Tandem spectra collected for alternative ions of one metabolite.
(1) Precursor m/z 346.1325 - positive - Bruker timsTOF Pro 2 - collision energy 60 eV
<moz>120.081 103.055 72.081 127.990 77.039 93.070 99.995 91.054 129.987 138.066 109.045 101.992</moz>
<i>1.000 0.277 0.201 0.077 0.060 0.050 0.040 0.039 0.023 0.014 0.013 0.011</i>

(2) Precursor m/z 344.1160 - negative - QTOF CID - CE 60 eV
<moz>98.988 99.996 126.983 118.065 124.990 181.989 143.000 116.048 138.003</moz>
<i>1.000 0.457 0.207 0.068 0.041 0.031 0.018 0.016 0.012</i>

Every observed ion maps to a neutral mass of 345.1252 from 346.1325 as [M+H]+, 345.1233 from 344.1160 as [M-H]-.
Give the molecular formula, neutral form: C18H20ClN3O2. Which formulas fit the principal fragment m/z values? from the [M-H]- precursor, 126.983 C5H2ClNO-; 124.990 C5H2ClN2-; 118.065 C8H8N-; 99.996 C4H3ClN-; 98.988 C4H2ClN-. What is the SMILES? O=C(NC(Cc1ccccc1)C(=O)N1CCCC1)c1cc(Cl)c[nH]1.
